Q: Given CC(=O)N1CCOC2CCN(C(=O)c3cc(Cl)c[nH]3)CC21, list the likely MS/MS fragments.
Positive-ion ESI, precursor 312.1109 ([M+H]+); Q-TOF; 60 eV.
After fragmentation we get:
      Peak        M/Z       Int.        ion
         1     70.066          7     C4H8N+
         2     72.985          8
         3     74.060          9    C3H8NO+
         4     80.050         12     C5H6N+
         5     82.066         88     C5H8N+
         6     84.081         36    C5H10N+
         7     86.061         49    C4H8NO+
         8     99.995         63   C4H3ClN+
         9    100.076         24   C5H10NO+
        10    108.082          5    C7H10N+
        11    112.076         13   C6H10NO+
        12    114.092         69   C6H12NO+
        13    126.092         11   C7H12NO+
        14    127.991        100  C5H3ClNO+
        15    143.119         45  C7H15N2O+
        16    185.130         13 C9H17N2O2+
